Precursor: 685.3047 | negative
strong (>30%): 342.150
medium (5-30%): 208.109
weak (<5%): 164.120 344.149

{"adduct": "[2M-H]-", "formula": "C15H25N3O4S", "fragments": "342.150 C15H24N3O4S-; 208.109 C10H14N3O2-", "rdbe": "5", "smiles": "Cc1nc(C2CCN(S(=O)(=O)CCC(C)C)CC2)[nH]c1C(=O)O", "instrument": "Bruker timsTOF Pro 2", "collision_energy": "40 eV", "ccs": "260.9"}
